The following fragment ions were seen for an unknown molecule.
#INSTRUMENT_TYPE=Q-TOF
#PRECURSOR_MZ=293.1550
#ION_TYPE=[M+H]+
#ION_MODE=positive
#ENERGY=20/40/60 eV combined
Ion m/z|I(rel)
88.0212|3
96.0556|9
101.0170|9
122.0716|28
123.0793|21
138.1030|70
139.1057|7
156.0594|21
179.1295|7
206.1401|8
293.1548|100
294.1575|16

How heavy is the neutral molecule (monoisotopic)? 292.1470. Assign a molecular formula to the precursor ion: C13H21N6S+. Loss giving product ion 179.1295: C4H6N2S. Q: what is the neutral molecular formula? C13H20N6S. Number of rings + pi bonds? 7. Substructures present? aniline nitrogen. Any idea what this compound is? 3-ethyl-5-[8-methyl-3-(propan-2-yl)-5H,6H,7H,8H-[1,2,4]triazolo[4,3-a]pyrazin-7-yl]-1,2,4-thiadiazole. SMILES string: c1(C(C)C)nnc2n1CCN(c1nc(CC)ns1)C2C.
